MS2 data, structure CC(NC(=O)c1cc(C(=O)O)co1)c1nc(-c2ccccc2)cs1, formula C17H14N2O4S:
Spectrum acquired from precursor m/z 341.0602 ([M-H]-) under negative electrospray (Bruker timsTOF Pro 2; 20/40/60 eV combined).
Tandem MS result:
30-100%: 297.0699 [C16H13N2O2S-]; 160.0221 [C9H6NS-]; 120.0446 [C7H6NO-]. 5-30%: 92.0502 [C6H6N-]; 269.0749 [C15H13N2OS-]; 133.0115; 235.0882; 263.0834; 253.0820 [C15H13N2S-]; 282.0448 [C15H10N2O2S-]. 0-5%: 341.0582 [C17H13N2O4S-]; 119.0624; 235.0815; 110.0240 [C5H4NO2-]; 124.0179; 297.0366.
CCS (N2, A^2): 210.0
